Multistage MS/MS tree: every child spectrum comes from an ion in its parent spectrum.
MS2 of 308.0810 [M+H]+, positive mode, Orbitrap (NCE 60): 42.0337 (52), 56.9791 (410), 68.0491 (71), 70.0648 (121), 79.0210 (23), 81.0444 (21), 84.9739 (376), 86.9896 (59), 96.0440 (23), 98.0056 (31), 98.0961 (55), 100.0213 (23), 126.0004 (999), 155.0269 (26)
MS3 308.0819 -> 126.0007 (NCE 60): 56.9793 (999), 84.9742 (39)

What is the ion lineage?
C12H14N5O3S+ -(C7H10N4O2)-> C5H4NOS+
formula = C12H13N5O3S
smiles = Cc1nscc1C(=O)N1CCC(n2cc(C(=O)O)nn2)C1
